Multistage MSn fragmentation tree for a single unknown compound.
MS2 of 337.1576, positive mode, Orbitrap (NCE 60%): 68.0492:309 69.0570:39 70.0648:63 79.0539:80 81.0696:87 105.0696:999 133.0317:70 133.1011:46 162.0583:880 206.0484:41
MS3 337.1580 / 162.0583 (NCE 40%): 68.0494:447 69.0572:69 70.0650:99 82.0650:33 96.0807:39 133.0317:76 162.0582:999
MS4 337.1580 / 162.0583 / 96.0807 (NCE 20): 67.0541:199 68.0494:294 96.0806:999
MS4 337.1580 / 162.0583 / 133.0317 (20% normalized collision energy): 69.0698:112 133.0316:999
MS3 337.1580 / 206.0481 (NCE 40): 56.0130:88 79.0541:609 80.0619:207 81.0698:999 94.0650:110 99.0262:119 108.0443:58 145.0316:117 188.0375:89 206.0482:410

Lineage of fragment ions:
C17H25N2O3S+, minus C11H13NO gives C6H12NO2S+, minus H2O2S gives C6H10N+
C17H25N2O3S+, minus C11H13NO gives C6H12NO2S+, minus CH3N gives C5H9O2S+
Adduct: [M+H]+
Formula: C17H24N2O3S
Smiles: CC(C)c1ccccc1CNC(=O)N1CC2CCS(=O)(=O)C2C1
